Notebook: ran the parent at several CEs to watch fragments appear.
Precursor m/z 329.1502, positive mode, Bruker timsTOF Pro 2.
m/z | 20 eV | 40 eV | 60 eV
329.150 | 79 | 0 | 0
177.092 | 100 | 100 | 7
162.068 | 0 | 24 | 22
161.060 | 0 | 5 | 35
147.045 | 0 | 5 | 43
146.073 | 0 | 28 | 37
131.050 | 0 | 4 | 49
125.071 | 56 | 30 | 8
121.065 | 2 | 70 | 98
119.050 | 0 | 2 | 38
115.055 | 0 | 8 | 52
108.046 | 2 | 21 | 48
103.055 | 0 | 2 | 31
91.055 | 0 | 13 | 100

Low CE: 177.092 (C11H13O2+) most intense. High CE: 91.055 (C7H7+) most intense.
Q: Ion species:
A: [M+H]+
Q: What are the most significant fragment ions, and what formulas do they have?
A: 177.092 C11H13O2+, 162.068 C10H10O2+, 161.060 C10H9O2+, 147.045 C9H7O2+, 146.073 C10H10O+, 131.050 C9H7O+, 125.071 C6H9N2O+, 121.065 C8H9O+
Q: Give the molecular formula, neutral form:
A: C18H20N2O4
Q: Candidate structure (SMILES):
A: COc1ccc(OC)c(C2CC2C(=O)NCc2cc(=O)cc[nH]2)c1
